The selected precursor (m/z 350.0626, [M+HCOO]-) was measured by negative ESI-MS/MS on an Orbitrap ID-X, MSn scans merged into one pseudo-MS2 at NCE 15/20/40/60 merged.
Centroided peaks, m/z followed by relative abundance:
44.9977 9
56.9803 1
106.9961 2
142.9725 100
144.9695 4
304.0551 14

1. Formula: C16H16ClNOS
2. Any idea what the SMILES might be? Cc1ccc(NC(=O)CCSc2ccc(Cl)cc2)cc1
3. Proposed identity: 3-[(4-chlorophenyl)sulfanyl]-N-(4-methylphenyl)propanamide
